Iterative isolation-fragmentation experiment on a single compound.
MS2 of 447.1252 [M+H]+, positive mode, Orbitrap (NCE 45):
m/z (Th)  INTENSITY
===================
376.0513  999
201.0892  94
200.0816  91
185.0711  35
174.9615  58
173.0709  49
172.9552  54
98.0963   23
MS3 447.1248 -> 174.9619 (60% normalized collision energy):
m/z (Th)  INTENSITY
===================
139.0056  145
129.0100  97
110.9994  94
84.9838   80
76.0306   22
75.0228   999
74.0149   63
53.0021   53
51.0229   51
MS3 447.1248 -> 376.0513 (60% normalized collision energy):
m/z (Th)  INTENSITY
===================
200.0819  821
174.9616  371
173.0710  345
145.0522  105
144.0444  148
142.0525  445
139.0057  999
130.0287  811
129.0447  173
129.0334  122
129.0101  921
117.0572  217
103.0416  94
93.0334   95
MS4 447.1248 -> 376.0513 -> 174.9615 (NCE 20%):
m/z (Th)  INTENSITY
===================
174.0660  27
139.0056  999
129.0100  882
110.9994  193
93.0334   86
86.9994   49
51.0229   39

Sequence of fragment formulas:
C21H24ClN4O3S+ -(C15H20N4O)-> C6H4ClO2S+
C21H24ClN4O3S+ -(C4H9N)-> C17H15ClN3O3S+ -(C11H11N3O)-> C6H4ClO2S+
Which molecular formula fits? C21H23ClN4O3S. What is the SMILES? O=c1c2ccccc2c(CNS(=O)(=O)c2cccc(Cl)c2)nn1CCN1CCCC1.
